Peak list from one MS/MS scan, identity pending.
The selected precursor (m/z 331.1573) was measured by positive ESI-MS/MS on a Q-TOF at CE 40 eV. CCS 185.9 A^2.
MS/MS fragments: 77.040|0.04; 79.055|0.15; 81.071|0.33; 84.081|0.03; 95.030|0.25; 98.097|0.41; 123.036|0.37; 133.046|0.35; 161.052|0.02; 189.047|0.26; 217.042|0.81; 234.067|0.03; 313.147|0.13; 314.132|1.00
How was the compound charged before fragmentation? [M+H]+
Computed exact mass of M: 330.1492
Which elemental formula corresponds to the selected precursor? C17H20FN4O2+
Which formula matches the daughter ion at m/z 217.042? C11H6FN2O2+
Composition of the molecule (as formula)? C17H19FN4O2
What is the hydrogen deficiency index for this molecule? 10
Notes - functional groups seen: amide, primary amine, benzene ring, piperidine, aryl fluoride
Structure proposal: NCC1CCCCN1C(=O)c1ccc(=O)n(-c2ccc(F)cc2)n1
Putative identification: 6-[2-(aminomethyl)piperidine-1-carbonyl]-2-(4-fluorophenyl)-2,3-dihydropyridazin-3-one
